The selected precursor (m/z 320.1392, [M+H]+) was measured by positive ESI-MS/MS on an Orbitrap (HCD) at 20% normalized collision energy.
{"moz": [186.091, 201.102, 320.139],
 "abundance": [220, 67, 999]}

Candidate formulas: C19H17N3O2 (-0.5 ppm), C16H21ClF3N (+1.4 ppm), C11H21N5O4S (+1.6 ppm), C16H18FN3O3 (-4.1 ppm), C12H14FN9O (+4.4 ppm); 22 CHNOPSFCl formulas within 5 ppm. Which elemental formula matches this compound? C19H17N3O2. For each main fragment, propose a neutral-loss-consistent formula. 201.102 C12H13N2O+; 186.091 C12H12NO+. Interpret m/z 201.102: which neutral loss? C7H5NO. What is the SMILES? c1ccc2oc(C3CCCN(c4nc5ccccc5o4)C3)nc2c1.
